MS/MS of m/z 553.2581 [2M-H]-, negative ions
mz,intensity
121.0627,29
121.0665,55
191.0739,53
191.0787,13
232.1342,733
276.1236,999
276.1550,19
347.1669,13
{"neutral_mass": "277.1314", "formula": "C15H19NO4", "name": "1-[4-(methoxymethyl)benzoyl]piperidine-3-carboxylic acid", "smiles": "COCc1ccc(C(=O)N2CCCC(C(=O)O)C2)cc1", "instrument": "Bruker timsTOF Pro 2", "collision_energy": "20/40/60 eV combined", "ccs": "226.6"}
